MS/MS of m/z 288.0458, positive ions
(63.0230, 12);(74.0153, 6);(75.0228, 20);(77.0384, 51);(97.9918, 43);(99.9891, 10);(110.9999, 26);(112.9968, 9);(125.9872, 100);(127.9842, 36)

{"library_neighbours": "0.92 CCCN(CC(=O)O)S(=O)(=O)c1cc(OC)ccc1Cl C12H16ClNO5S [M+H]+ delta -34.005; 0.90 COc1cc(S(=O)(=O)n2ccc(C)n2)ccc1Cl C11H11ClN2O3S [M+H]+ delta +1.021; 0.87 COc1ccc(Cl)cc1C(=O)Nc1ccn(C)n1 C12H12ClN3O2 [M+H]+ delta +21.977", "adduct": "[M+H-CH3OH]+", "neutral_mass": "319.0645", "formula": "C13H18ClNO4S", "groups": "methoxy; sulfonamide; benzene ring; aryl chloride", "smiles": "c1cc(OC)cc(S(=O)(=O)NC2CCC2COC)c1Cl", "name": "2-chloro-5-methoxy-N-[(1R,2S)-2-(methoxymethyl)cyclobutyl]benzene-1-sulfonamide", "instrument": "Bruker timsTOF Pro 2", "collision_energy": "60 eV", "ccs": "158.3"}
